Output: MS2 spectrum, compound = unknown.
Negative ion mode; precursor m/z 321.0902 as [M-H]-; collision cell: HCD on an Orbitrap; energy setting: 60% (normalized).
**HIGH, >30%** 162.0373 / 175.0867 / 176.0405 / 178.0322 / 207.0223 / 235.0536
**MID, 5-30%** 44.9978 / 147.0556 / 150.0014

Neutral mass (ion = [M-H]-): 321.0902 + 1.0073 = 322.0975 Da.
Formula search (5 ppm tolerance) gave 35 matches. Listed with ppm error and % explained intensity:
C9H19N6O3PS -0.7 ppm, 100%
C13H17F3N2O2S +3.7 ppm, 100%
C15H18N2O4S -3.9 ppm, 100%
C11H14N8O2S +4.5 ppm, 100%
In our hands C15H18N2O4S and C11H14N8O2S covered the product ions equally; we went with C15H18N2O4S (-3.9 ppm, RDBE 8).
Peak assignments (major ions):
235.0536 C11H11N2O2S-, loss of C4H6O2
207.0223 C9H7N2O2S-, loss of C6H10O2
178.0322 C9H8NOS-, loss of C6H9NO3
176.0405 C9H8N2S-, loss of C6H9O4
162.0373 C9H8NS-, loss of C6H9NO4
Q: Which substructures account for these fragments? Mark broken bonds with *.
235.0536 *C(=O)Nc1sc2c(c1C(=O)NC)CCCC2
Identified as CNC(=O)c1c(NC(=O)C2=COCCO2)sc2c1CCCC2 (molecular formula C15H18N2O4S).
Similar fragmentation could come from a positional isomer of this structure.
